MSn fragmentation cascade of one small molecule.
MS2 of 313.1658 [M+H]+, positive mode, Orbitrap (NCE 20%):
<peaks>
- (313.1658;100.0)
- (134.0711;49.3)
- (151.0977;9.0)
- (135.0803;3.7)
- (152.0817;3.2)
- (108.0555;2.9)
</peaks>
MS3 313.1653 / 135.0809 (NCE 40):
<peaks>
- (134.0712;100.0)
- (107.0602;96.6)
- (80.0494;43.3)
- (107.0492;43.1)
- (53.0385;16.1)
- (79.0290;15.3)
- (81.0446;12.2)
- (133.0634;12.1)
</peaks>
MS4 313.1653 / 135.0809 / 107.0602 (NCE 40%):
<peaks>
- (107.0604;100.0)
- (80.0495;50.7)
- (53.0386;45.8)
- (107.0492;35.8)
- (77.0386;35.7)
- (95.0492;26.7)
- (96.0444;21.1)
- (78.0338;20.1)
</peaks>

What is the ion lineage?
C17H21N4O2+, minus C8H10N4O gives C9H11O+
What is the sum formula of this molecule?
C17H20N4O2
Structure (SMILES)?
CCOc1ccc(CC(=O)NC2CN(c3cnccn3)C2)cc1
Which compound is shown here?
2-(4-ethoxyphenyl)-N-[1-(pyrazin-2-yl)azetidin-3-yl]acetamide
